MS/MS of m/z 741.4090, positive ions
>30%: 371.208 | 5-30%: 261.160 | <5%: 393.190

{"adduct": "[2M+H]+", "neutral_mass": "370.2005", "formula": "C20H26N4O3", "precursor_ion": "C40H53N8O6+", "fragments": "371.208 C20H27N4O3+; 261.160 C15H21N2O2+", "rdbe": "10", "smiles": "CCOc1ccccc1C(=O)N1CCN(C(C)c2nc(C3CC3)no2)CC1", "name": "1-[1-(3-cyclopropyl-1,2,4-oxadiazol-5-yl)ethyl]-4-(2-ethoxybenzoyl)piperazine", "instrument": "Bruker timsTOF Pro 2", "collision_energy": "20 eV", "ccs": "277.3"}
